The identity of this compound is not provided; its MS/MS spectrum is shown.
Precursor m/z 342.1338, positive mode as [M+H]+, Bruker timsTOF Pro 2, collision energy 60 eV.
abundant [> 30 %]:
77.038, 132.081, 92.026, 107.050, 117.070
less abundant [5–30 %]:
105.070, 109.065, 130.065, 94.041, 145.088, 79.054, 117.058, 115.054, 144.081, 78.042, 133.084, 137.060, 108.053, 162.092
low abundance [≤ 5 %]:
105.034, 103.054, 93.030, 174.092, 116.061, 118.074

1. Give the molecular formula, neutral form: C19H19NO5
2. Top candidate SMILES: C1(C(=O)O)c2ccccc2CCN1C(=O)COc1cccc(OC)c1
